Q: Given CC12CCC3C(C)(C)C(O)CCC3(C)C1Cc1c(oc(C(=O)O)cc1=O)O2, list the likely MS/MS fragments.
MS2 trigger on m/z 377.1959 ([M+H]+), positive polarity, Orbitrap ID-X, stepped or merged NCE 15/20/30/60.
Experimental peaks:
strong (>30%): 359.1852 [C21H27O5+] 377.1964 [C21H29O6+]
medium (5-30%): 95.0853 [C7H11+] 107.0853 [C8H11+] 169.0133 [C7H5O5+] 175.1483 [C13H19+] 191.1793 [C14H23+] 263.0912 [C14H15O5+]
